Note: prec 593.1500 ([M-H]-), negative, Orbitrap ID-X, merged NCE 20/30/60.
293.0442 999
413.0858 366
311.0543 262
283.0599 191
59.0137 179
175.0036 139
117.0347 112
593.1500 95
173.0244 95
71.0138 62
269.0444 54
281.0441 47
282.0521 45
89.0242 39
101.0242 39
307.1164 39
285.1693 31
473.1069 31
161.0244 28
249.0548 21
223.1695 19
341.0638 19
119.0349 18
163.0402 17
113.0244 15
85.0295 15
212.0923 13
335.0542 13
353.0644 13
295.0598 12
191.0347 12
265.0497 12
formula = C27H30O15
fragments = 413.0858 C21H17O9-; 311.0543 C17H11O6-; 293.0442 C17H9O5-; 283.0599 C16H11O5-; 175.0036 C9H3O4-; 173.0244 C10H5O3-; 71.0138 C3H3O2-; 59.0137 C2H3O2-
class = Flavonoids / Flavonoid glycosides
np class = Shikimates and Phenylpropanoids; Flavonoids
smiles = O=c1cc(-c2ccc(O)cc2)oc2c(C3OC(CO)C(O)C(O)C3OC3OC(CO)C(O)C(O)C3O)c(O)cc(O)c12
reported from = Cannabis sativa, Trollius ledebouri, Adonis aleppica
